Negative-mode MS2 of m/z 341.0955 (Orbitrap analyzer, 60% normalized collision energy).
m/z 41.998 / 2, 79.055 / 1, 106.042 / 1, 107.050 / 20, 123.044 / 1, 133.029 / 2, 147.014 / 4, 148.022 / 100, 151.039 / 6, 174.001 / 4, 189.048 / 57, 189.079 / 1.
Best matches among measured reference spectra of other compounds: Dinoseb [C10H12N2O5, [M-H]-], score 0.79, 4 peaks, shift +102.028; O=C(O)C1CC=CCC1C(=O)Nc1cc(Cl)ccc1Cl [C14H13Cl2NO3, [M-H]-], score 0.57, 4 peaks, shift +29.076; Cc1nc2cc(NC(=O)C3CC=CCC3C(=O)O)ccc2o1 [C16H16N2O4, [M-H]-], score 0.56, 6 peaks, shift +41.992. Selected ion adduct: [M-H]-. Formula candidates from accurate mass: C13H25Cl2N2O2P (-0.9 ppm), C12H20ClF5O3 (+1.9 ppm), C18H18N2O3S (-3.0 ppm), C15H20Cl2N4O (+4.0 ppm); 45 CHNOPSFCl formulas within 5 ppm. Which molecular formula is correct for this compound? C18H18N2O3S. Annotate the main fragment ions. 189.048 C10H9N2S-, 151.039 C8H7O3-, 107.050 C7H7O-. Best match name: 6-{[4-(2-methyl-1,3-thiazol-4-yl)anilino]carbonyl}-3-cyclohexene-1-carboxylic acid. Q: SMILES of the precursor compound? Cc1nc(-c2ccc(NC(=O)C3CC=CCC3C(=O)O)cc2)cs1.
